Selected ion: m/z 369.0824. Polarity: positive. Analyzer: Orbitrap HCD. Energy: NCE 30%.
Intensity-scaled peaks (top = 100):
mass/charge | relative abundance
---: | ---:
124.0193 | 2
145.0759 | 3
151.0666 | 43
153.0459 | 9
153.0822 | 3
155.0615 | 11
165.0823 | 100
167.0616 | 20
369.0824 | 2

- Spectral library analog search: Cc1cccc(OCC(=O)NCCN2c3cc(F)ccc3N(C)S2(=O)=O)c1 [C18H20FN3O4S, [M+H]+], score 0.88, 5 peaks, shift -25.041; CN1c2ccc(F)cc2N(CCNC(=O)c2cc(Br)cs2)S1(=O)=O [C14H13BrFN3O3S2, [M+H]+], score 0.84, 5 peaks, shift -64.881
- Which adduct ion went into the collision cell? [M+H]+
- Formula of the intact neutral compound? C15H14F2N4O3S
- From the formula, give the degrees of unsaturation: 10
- Report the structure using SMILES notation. CN1c2ccc(F)cc2N(CCNC(=O)c2ccncc2F)S1(=O)=O
